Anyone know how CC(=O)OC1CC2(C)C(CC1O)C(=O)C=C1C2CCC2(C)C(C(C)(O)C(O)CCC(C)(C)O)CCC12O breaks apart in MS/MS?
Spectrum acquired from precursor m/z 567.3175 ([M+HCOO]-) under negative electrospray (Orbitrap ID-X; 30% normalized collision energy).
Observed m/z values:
#Mass | I(rel) | ion
44.998 | 88 | CHO2-
59.014 | 35 | C2H3O2-
83.050 | 6 | C5H7O-
159.103 | 100 | C8H15O3-
301.181 | 9 | C19H25O3-
461.291 | 31 | C27H41O6-
479.301 | 9 | C27H43O7-
521.312 | 24 | C29H45O8-
